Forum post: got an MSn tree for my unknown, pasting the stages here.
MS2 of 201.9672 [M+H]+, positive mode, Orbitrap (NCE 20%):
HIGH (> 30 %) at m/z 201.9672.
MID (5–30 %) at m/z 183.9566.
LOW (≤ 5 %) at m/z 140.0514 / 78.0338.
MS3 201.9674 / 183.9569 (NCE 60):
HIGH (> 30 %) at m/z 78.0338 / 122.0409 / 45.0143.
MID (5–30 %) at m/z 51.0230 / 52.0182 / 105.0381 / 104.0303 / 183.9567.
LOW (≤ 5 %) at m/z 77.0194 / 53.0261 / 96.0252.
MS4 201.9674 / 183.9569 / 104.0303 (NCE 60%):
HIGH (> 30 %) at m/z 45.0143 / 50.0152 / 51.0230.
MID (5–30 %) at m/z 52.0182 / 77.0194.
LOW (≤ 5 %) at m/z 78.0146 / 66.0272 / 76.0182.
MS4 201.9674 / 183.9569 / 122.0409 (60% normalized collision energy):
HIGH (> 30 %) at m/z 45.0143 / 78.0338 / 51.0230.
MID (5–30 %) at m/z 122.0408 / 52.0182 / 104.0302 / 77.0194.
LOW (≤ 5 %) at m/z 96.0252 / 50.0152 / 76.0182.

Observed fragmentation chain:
C5H6BBrNO2+, minus H2O gives C5H4BBrNO+, minus BrH gives C5H3BNO+
Q: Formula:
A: C5H5BBrNO2
Q: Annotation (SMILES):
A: OB(O)c1ccc(Br)nc1
